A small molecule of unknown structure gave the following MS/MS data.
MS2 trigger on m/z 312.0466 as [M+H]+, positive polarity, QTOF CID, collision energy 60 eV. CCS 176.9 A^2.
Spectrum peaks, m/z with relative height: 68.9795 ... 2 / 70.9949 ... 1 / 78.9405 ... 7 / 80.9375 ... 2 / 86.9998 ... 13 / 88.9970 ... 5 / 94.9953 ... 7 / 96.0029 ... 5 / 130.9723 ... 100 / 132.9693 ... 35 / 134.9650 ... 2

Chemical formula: C14H14ClNO3S
Q: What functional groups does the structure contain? amide; alcohol; benzene ring; thiophene; aryl chloride
Which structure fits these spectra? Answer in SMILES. O=C(NCCO)c1ccc(OCc2ccc(Cl)s2)cc1
